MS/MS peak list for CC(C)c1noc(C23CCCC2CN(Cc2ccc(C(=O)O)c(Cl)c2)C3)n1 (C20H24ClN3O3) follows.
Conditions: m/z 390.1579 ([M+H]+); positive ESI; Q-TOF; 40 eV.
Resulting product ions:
LARGE: 278.095 [C15H17ClNO2+] / 169.006 [C8H6ClO2+] | MEDIUM: 348.110 [C17H19ClN3O3+] / 306.089 / 198.032 [C9H9ClNO2+] / 141.011 [C7H6ClO+] / 110.097 [C7H12N+] / 81.070 [C6H9+]
